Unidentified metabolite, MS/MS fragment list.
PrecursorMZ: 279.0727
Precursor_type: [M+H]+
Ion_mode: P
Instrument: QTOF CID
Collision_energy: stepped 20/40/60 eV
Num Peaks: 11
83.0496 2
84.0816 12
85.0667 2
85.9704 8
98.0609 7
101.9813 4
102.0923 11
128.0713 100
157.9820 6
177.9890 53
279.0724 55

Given [M+H]+, one obtains M = 279.0727 - 1.0073 = 278.0654 Da.
10 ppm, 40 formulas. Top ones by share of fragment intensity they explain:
C10H16FN2O2PS 0.0 ppm, 100%
C9H12F2N4O2S +1.9 ppm, 100%
C8H11FN4O6 -3.0 ppm, 96%
C7H14F3N2O4P +3.9 ppm, 94%
Candidate C9H12F2N4O2S preferred (+1.9 ppm, RDBE 5); candidates such as C10H16FN2O2PS achieve the same coverage only with more heteroatom kinds.
So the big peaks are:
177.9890 C4H2F2N3OS+, loss of C5H11NO
157.9820 C4HFN3OS+, loss of C5H12FNO
128.0713 C6H10NO2+, loss of C3H3F2N3S
102.0923 C5H12NO+, loss of C4HF2N3OS
101.9813 C3HFNS+, loss of C6H12FN3O2
98.0609 C5H8NO+, loss of C4H5F2N3OS
84.0816 C5H10N+, loss of C4H3F2N3O2S
Cleaved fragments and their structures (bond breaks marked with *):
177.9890 *C(=O)Nc1nnc(C(F)F)s1
128.0713 *C(=O)N1CC(O)(CC)C1
102.0923 *N1CC(O)(CC)C1
98.0609 *N1CC(O)(CC)C1
Result: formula C9H12F2N4O2S, SMILES OC1(CC)CN(C(=O)Nc2nnc(C(F)F)s2)C1
